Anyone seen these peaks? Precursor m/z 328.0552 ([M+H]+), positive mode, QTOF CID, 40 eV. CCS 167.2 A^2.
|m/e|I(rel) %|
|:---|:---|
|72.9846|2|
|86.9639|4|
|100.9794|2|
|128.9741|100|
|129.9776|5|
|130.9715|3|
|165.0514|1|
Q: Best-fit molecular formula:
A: C15H12ClF2NO3
Q: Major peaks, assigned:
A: 128.9741 C5H2ClO2+
Q: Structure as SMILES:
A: O=C(c1ccoc1Cl)N1CC(O)CC1c1ccc(F)c(F)c1
Q: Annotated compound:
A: 1-(2-chlorofuran-3-carbonyl)-5-(3,4-difluorophenyl)pyrrolidin-3-ol
